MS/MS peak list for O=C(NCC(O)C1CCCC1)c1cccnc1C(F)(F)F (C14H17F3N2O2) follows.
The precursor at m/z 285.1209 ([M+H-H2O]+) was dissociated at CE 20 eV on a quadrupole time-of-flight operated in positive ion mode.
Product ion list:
mass=95.0854, height=0.42 = C7H11+ / mass=146.0227, height=0.08 = C6H3F3N+ / mass=151.0314, height=0.27 = C7H4FN2O+ / mass=171.0373, height=0.21 = C7H5F2N2O+ / mass=174.0167, height=1.00 = C7H3F3NO+ / mass=191.0399, height=0.28 / mass=191.0463, height=0.24 / mass=203.0436, height=0.10 = C8H6F3N2O+ / mass=225.0995, height=0.08 / mass=285.1251, height=0.22
Collision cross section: 164.1
